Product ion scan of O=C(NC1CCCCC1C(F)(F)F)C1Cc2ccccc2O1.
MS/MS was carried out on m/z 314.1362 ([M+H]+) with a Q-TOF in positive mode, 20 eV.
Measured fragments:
{"peaks": [[314.137, 1.00], [294.129, 0.02], [168.100, 0.64], [164.071, 0.05], [151.073, 0.04], [131.067, 0.03], [121.065, 0.02], [119.049, 0.61], [91.055, 0.05]]}
Ion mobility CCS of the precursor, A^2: 166.1
